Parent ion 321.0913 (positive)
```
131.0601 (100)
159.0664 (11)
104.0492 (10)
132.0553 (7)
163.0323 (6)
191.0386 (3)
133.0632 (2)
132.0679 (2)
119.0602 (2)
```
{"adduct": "[M+H]+", "candidate_formulas": "C11H19ClF2O6 (+0.6 ppm), C16H12N6S (-1.2 ppm), C9H15F3N2O7 (+2.8 ppm), C11H15F2N4O3P (-3.0 ppm), C8H11ClF2N10 (+4.8 ppm); 42 CHNOPSFCl formulas within 5 ppm", "formula": "C16H12N6S", "fragments": "163.0323 C8H7N2S+; 159.0664 C8H7N4+; 131.0601 C8H7N2+", "rdbe": "14", "smiles": "c1ccc2[nH]c(CSc3n[nH]c4nc5ccccc5n34)nc2c1", "name": "3-[(1H-benzimidazol-2-ylmethyl)sulfanyl]-9H-[1,2,4]triazolo[4,3-a]benzimidazole", "instrument": "Orbitrap ID-X", "collision_energy": "NCE 60%"}
